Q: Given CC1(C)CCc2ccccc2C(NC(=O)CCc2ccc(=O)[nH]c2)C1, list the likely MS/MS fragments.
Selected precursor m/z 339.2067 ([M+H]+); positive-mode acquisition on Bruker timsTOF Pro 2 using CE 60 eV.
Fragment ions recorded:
131.0860 39
122.0602 14
117.0702 100
115.0547 56
108.0446 43
104.0501 10
91.0543 54
80.0491 9
